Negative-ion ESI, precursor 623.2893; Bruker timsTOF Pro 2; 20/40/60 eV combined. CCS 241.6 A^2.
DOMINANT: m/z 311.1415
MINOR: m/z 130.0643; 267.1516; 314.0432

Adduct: [2M-H]-
Formula: C18H20N2O3
Smiles: Cn1ccc2c(C(=O)N3CCC4(CC3)CC4C(=O)O)cccc21
